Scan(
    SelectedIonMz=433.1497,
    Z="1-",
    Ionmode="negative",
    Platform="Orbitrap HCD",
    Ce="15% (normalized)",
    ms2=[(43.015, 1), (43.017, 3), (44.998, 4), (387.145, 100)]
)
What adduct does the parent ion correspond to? [M+HCOO]-. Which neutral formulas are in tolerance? C21H24O7 (-1.8 ppm), C10H17F5N10O (+2.1 ppm), C14H21FN6O6 (+2.2 ppm), C18H24F3N2O2P (-3.2 ppm), C13H30FN4O2PS2 (-4.3 ppm); 62 CHNOPSFCl formulas within 5 ppm. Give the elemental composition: C21H24O7. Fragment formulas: 387.145 C21H23O7-; 44.998 CHO2-. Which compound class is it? Lignans, neolignans and related compounds > Furanoid lignans. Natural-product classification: Shikimates and Phenylpropanoids; Lignans. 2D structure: COc1cc(CC2(O)C(=O)OCC2Cc2ccc(OC)c(OC)c2)ccc1O. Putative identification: Trachelogenin. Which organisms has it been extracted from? Ipomoea cairica, Trachelospermum axillare and 3 more.
